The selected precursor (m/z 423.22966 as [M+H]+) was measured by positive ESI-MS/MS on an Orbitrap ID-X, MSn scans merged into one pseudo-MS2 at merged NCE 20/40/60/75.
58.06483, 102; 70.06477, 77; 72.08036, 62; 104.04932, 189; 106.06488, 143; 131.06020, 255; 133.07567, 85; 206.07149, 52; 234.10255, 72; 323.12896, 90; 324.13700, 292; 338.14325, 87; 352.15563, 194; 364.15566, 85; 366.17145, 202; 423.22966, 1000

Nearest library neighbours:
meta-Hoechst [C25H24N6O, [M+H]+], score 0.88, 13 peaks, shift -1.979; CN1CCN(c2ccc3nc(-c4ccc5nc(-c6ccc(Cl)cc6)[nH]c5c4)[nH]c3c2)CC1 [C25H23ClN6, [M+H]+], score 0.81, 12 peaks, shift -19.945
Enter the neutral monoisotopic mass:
422.2219
Formulas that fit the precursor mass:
C23H35O5P (+0.4 ppm), C26H26N6 (+1.2 ppm), C17H32ClF5N4 (-2.8 ppm), C25H30N2O4 (+4.3 ppm); 49 CHNOPSFCl formulas within 5 ppm
Molecular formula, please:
C26H26N6
Main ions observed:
366.17145 C23H20N5+; 364.15566 C23H18N5+; 352.15563 C22H18N5+; 324.13700 C21H16N4+; 323.12896 C21H15N4+; 72.08036 C4H10N+; 70.06477 C4H8N+; 58.06483 C3H8N+
Does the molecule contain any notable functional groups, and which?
tertiary amine; aniline nitrogen; benzene ring; piperazine; imidazole
Structure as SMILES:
c1cc(-c2nc3ccc(N4CCN(C)CC4)cc3[nH]2)cc2[nH]c(-c3ccc(C)cc3)nc12
